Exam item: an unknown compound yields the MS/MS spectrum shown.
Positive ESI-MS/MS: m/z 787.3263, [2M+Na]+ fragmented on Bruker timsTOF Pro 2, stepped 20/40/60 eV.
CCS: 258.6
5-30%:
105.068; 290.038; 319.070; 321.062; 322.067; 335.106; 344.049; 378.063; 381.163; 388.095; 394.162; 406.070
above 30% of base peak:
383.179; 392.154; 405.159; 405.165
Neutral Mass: 382.1693
Formula: C22H23FN2O3
Smiles: O=C(NCc1ccc2c(c1)COC2)C1CCCN(C(=O)c2ccc(F)cc2)C1
